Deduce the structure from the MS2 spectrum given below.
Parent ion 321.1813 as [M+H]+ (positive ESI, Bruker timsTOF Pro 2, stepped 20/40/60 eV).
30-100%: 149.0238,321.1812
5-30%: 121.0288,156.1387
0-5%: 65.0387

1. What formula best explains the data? C17H24N2O4
2. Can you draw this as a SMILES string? CC(C)CN1CCOC(CNC(=O)c2ccc3c(c2)OCO3)C1
3. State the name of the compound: N-{[4-(2-methylpropyl)morpholin-2-yl]methyl}-1,3-dioxaindane-5-carboxamide
